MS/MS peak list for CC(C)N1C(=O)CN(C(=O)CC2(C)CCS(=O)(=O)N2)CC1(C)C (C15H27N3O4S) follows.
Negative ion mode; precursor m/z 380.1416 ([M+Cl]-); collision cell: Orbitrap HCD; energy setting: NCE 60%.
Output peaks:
44.998	36
63.962	77
68.050	84
132.013	100
169.135	47
